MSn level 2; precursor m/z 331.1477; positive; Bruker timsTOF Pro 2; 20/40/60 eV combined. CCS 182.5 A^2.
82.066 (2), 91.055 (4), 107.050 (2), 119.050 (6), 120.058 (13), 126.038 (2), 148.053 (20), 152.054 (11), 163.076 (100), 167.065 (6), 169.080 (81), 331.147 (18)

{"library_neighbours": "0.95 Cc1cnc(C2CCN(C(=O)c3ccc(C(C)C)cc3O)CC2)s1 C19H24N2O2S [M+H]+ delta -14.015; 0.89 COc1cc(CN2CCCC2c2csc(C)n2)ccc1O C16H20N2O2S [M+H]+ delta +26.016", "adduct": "[M+H]+", "candidate_formulas": "C18H22N2O2S (+0.7 ppm), C15H26ClF3S (+2.5 ppm), C15H20F6O (-4.3 ppm), C14H18N8S (+8.8 ppm); 58 CHNOPSFCl formulas within 10 ppm", "formula": "C18H22N2O2S", "diagnostic_ions": "91.055 = benzyl/tropylium", "smiles": "CC(C)c1ccc(C(=O)N2CCC(c3nccs3)CC2)c(O)c1"}
